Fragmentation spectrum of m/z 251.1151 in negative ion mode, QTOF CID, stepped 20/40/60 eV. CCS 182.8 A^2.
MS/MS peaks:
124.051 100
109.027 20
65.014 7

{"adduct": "[M-H]-", "neutral_mass": "252.1222", "formula": "C11H16N4O3", "fragments": "124.051 C5H6N3O-, 65.014 C3HN2-", "smiles": "COc1nccc(NC(=O)NCC2CCCO2)n1"}
